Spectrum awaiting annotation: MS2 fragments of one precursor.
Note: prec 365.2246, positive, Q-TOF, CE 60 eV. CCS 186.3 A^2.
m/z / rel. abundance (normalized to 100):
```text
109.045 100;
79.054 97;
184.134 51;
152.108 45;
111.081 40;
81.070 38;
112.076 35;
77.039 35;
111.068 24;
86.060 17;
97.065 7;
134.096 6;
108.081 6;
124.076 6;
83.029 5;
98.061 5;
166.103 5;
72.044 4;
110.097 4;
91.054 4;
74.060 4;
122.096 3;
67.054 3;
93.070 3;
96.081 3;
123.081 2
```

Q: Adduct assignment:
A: [M+H]+
Q: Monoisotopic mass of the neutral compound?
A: 364.2162
Q: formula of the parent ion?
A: C20H30FN2O3+
Q: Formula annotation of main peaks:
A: 184.134 C10H18NO2+, 109.045 C7H6F+, 79.054 C6H7+
Q: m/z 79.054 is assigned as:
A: C6H7+
Q: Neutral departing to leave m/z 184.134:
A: C10H12FNO
Q: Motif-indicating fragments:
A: 109.045 = fluorobenzyl, 77.039 = phenyl
Q: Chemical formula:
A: C20H29FN2O3
Q: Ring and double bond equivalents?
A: 7
Q: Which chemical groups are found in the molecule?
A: amide; methoxy; tertiary amine; benzene ring; morpholine; aryl fluoride
Q: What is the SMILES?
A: C(C(=O)N(CC)Cc1cccc(F)c1)N1CCOC2CCC(OC)CC21
